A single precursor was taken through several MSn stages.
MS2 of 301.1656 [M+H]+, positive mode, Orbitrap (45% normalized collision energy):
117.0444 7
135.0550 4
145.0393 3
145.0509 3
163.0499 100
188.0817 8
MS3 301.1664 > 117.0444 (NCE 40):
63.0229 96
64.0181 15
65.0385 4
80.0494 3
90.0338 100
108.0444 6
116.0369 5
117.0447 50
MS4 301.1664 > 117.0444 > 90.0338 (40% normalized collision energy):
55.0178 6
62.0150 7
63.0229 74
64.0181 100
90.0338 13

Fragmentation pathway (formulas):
C16H21N4O2+ -(C9H16N2O2)-> C7H5N2+ -(CHN)-> C6H4N+
Question: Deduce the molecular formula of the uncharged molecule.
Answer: C16H20N4O2
Question: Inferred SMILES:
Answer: c12cnccc1[nH]c(C(=O)N1CCNC(=O)C1CC(C)C)c2
